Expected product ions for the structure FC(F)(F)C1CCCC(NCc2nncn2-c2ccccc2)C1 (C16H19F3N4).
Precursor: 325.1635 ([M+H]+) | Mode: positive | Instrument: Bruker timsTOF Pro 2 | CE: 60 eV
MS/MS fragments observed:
mass/charge  norm. int.  Ion
146.0722  1000  C8H8N3+
77.0400  221  C6H5+
91.0555  129  C7H7+
104.0503  122
111.0614  83  C7H8F+
119.0613  67
131.0672  53  C7H9F2+
109.0457  42  C7H6F+
117.0580  27
92.0502  22
CCS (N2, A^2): 174.8
